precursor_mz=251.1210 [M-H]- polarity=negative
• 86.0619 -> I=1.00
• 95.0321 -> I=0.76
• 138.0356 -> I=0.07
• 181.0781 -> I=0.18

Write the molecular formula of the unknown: C13H17FN2O2. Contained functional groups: amide, benzene ring, aryl fluoride. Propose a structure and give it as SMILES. c1cc(C(=O)NCCNC(=O)C(C)C)ccc1F. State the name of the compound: N-{2-[(4-fluorophenyl)formamido]ethyl}-2-methylpropanamide. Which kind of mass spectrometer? Bruker timsTOF Pro 2. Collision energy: 40 eV. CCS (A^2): 159.6.
